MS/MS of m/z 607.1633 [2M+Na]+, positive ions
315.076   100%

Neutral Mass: 292.0859
Formula: C14H13FN2O4
Instrument: Bruker timsTOF Pro 2
Collision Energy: 20/40/60 eV combined
Ccs: 249.8
